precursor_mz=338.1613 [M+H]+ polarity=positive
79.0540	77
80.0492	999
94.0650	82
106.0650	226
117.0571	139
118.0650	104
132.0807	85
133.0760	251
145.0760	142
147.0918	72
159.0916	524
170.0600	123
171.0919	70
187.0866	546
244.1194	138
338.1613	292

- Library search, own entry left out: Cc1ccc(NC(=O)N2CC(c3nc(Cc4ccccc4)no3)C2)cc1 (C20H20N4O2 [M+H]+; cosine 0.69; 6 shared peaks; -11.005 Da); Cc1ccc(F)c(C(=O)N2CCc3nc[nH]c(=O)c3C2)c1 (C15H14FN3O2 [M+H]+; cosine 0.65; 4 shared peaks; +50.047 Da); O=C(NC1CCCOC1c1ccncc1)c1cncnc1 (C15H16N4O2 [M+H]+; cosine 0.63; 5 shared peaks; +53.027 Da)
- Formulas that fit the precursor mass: C10H21ClFN9O (-0.4 ppm), C18H19N5O2 (+0.4 ppm), C10H20F5N5O2 (+0.9 ppm), C15H28FNO2S2 (-1.6 ppm); 19 CHNOPSFCl formulas within 5 ppm
- Write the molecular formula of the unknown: C18H19N5O2
- Precursor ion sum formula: C18H20N5O2+
- Functional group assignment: amide, benzene ring
- Resolved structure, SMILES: O=C(Cn1cccc1)N1CC(n2cc(COc3ccccc3)nn2)C1
- Instrument: Orbitrap ID-X, MSn scans merged into one pseudo-MS2
- Energy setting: stepped or merged NCE 15/20/40/60
